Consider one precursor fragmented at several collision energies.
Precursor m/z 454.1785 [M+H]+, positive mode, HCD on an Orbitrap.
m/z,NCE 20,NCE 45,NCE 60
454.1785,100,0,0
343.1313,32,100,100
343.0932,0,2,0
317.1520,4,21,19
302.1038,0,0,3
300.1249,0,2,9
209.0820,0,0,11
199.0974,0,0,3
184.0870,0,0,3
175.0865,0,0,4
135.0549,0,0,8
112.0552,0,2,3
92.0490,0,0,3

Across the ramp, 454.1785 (C25H21FN7O+) is the base peak at the low end and 343.1313 (C19H15N6O+) at the high end.
Question: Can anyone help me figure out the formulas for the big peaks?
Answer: 343.1313 C19H15N6O+; 209.0820 C12H9N4+
Question: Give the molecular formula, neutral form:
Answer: C25H20FN7O
Question: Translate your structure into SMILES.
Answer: Cn1cc(-c2ccc3c(Nc4cccc(NC(=O)Nc5cccc(F)c5)c4)ncnc3c2)cn1
Question: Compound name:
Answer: SP-96
